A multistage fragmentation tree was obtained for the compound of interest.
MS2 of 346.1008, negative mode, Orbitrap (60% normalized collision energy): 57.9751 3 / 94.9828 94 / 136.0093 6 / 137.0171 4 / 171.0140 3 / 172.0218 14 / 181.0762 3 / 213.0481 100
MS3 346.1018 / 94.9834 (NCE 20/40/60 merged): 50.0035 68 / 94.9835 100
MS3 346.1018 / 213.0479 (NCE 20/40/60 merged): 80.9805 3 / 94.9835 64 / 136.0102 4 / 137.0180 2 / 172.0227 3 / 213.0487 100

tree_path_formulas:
C20H16N3OS-, minus C8H7NO gives C12H9N2S-
adduct: [M-H]-
formula: C20H17N3OS
smiles: Cc1ccccc1NC(=O)c1cc2c(C)nn(-c3ccccc3)c2s1
name: 3-methyl-N-(2-methylphenyl)-1-phenyl-1H-thieno[2,3-c]pyrazole-5-carboxamide
